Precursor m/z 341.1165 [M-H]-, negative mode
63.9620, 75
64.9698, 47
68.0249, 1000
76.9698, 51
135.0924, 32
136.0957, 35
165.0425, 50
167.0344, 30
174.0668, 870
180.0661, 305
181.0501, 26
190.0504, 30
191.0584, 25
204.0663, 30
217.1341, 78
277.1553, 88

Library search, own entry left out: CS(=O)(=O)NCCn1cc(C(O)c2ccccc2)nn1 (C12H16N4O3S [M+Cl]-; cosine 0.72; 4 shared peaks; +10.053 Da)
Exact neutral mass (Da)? 342.1249
Candidate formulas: C16H23FN2OS2 (+0.6 ppm), C15H22N2O5S (-3.4 ppm), C21H20F2S (-4.7 ppm); 38 CHNOPSFCl formulas within 5 ppm
Which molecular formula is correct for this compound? C15H22N2O5S
MS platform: Orbitrap ID-X
Which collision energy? 45% (normalized)
